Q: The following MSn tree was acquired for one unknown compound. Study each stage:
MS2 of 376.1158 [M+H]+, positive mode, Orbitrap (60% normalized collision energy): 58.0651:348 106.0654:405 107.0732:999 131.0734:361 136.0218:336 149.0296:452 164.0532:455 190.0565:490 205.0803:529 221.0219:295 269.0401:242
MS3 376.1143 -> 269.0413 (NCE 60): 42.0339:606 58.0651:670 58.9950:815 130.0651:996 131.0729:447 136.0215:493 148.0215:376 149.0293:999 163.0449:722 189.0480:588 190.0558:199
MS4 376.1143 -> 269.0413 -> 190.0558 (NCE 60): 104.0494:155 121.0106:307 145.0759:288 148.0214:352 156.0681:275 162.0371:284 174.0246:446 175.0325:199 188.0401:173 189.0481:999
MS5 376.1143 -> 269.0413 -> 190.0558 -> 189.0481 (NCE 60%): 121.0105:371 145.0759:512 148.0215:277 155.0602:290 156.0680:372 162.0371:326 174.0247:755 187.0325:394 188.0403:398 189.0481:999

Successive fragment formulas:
C18H22N3O2S2+ -(C7H9N)-> C11H13N2O2S2+ -(CH3O2S)-> C10H10N2S+ -(H)-> C10H9N2S+
FORMULA	C18H21N3O2S2
SMILES	Cc1cccc(NS(=O)(=O)c2c(C)sc(C)c2-c2n[nH]c(C)c2C)c1
NAME	4-(3,4-DIMETHYL-1H-PYRAZOL-5-YL)-2,5-DIMETHYL-N-(3-METHYLPHENYL)THIOPHENE-3-SULFONAMIDE
